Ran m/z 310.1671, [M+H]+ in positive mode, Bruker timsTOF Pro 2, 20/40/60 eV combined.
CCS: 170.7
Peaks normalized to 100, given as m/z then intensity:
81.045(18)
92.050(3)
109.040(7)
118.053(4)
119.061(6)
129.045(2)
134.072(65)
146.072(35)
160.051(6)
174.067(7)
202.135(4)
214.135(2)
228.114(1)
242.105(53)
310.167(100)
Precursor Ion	C17H20N5O+
Formula	C17H19N5O
Rdbe	11
Smiles	O=C(Cn1cccn1)Nc1nc2ccccc2n1C1CCCC1
